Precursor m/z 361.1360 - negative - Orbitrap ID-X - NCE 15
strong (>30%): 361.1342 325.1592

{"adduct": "[M+Cl]-", "formula": "C16H26N2O3S", "fragments": "325.1592 C16H25N2O3S-", "neutral_losses": "ClH (hydrogen chloride) to 325.1592", "groups": "amide, imide, thioether", "smiles": "C1CCCC(NC(=O)CN2C(=O)C(CC)SC(CC)C2=O)C1", "name": "N-cyclohexyl-2-(2,6-diethyl-3,5-dioxothiomorpholin-4-yl)acetamide"}
